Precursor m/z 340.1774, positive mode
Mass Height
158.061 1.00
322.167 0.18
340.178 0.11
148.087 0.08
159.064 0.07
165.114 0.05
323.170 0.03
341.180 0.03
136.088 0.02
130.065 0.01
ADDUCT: [M+H]+
CANDIDATE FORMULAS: C18H21N5O2 (+1.8 ppm), C17H26ClN3O2 (-3.6 ppm), C12H26ClN5O4 (+8.2 ppm); 33 CHNOPSFCl formulas within 10 ppm
FORMULA: C18H21N5O2
FRAGMENTS: 322.167 C18H20N5O+, 158.061 C10H8NO+, 148.087 C8H10N3+
NEUTRAL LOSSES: H2O (water) to 322.167
RDBE: 11
SMILES: Cn1ccc2c(C(=O)NCC3CC(c4nnc[nH]4)CC3O)cccc21
NAME: N-{[(1S,2S,4R)-2-hydroxy-4-(4H-1,2,4-triazol-3-yl)cyclopentyl]methyl}-1-methyl-1H-indole-4-carboxamide
INSTRUMENT: Bruker timsTOF Pro 2
COLLISION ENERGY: 20 eV
CCS: 183.6
